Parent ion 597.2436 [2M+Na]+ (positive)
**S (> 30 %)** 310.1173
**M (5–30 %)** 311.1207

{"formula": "C15H17N3O3", "precursor_ion": "C30H34N6NaO6+", "fragments": "310.1173 C15H17N3NaO3+", "instrument": "Bruker timsTOF Pro 2", "collision_energy": "20/40/60 eV combined", "ccs": "223.9"}
